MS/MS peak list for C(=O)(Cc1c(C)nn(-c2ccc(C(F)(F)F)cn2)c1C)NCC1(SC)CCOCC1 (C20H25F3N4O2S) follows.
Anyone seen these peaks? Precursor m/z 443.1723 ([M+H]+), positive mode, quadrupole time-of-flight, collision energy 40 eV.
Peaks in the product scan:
- 395.169 (13) C19H22F3N4O2+,
- 365.159 (9) C18H20F3N4O+,
- 299.111 (8) C13H14F3N4O+,
- 282.085 (18) C13H11F3N3O+,
- 254.090 (100) C12H11F3N3+,
- 114.092 (7) C6H12NO+,
- 97.065 (46) C6H9O+,
- 96.081 (5) C6H10N+
CCS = 211.3
